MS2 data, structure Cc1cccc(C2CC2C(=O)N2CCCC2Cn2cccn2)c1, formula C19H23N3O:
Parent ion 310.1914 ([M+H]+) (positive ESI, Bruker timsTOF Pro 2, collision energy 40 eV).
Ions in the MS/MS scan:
84.0812 71
91.0550 15
131.0864 80
141.0708 59
144.0581 48
159.0813 38
242.1544 100
